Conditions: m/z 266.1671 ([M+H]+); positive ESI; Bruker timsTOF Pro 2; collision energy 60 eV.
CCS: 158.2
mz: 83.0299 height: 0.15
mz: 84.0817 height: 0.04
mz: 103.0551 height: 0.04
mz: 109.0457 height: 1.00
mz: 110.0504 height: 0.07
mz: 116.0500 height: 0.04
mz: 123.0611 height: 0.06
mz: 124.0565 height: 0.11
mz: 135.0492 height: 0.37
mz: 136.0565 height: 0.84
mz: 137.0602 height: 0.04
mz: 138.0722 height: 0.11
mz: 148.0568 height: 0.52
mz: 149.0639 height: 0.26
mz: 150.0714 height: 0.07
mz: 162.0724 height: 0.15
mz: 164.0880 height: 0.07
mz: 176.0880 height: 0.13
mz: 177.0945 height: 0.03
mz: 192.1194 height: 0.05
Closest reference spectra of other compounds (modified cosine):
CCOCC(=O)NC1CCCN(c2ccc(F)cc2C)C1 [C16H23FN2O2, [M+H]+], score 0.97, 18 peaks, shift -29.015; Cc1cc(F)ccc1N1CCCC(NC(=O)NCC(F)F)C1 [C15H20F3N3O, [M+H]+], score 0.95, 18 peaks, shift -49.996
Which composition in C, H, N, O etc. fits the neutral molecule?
C14H20FN3O
Which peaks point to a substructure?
109.0457 = fluorobenzyl
Which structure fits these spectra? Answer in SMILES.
CNC(=O)NC1CCCN(c2ccc(F)cc2C)C1
